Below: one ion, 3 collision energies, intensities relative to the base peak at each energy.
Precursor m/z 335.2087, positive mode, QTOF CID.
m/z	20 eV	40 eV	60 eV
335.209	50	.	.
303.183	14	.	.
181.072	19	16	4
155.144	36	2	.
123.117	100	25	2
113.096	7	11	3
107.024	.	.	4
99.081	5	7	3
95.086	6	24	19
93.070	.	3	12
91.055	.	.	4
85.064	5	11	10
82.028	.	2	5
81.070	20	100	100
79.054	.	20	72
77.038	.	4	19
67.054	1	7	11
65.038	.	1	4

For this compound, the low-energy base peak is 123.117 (C9H15+) and the high-energy base peak is 81.070 (C6H9+).
Adduct	[M+H]+
Fragments	303.183 C16H23N4O2+; 181.072 C7H9N4O2+; 155.144 C10H19O+; 123.117 C9H15+; 113.096 C7H13O+; 95.086 C7H11+; 93.070 C7H9+; 85.064 C5H9O+
Formula	C17H26N4O3
Smiles	COC1C(C)C(Nc2c(C#N)c(=O)n(C)c(=O)n2C)C1(CC)CC
